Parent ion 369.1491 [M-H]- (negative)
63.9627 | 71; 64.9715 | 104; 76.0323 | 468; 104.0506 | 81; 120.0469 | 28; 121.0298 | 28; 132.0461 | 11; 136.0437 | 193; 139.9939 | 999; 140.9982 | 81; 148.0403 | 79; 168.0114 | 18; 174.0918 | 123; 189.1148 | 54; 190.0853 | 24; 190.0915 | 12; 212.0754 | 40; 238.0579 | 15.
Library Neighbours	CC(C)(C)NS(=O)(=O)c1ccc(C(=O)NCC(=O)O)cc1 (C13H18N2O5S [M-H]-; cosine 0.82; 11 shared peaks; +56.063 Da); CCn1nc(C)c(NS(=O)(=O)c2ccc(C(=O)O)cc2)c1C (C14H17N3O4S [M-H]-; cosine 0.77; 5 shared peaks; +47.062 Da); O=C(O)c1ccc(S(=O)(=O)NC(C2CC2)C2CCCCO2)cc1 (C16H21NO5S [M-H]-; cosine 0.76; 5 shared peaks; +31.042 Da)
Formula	C17H26N2O5S
Groups	carboxylic acid, amide, sulfonamide, benzene ring
Smiles	CCN(CC)S(=O)(=O)c1ccc(C(=O)NC(C(=O)O)C(C)(C)C)cc1
Instrument	Bruker timsTOF Pro 2
Collision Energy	60 eV
Ccs	197.0
